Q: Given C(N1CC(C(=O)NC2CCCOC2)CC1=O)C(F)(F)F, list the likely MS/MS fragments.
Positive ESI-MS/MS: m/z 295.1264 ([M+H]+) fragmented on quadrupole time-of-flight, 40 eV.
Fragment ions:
138.0918 100
112.0373 98
166.0479 91
156.1023 69
146.0417 37
85.0653 31
138.0532 26
84.0812 23
96.0447 23
92.0310 18
277.1163 18
110.0214 16
100.0397 13
102.0918 13
193.0590 12
166.0866 10
CCS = 156.5
